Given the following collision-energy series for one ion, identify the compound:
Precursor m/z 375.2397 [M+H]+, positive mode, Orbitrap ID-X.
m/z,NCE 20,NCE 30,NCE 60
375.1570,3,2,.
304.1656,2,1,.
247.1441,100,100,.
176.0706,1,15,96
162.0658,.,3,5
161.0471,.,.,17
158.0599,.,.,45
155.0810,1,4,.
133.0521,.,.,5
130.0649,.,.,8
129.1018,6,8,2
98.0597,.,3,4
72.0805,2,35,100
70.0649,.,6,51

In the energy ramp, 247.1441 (C14H19N2O2+) starts as the base peak and 72.0805 (C4H10N+) ends as it.
Fragments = 247.1441 C14H19N2O2+, 176.0706 C10H10NO2+, 158.0599 C10H8NO+, 72.0805 C4H10N+, 70.0649 C4H8N+
Formula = C20H30N4O3
Smiles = CNC(=O)C1CCCN1C(=O)NCC(c1cccc(OC)c1)N1CCCC1
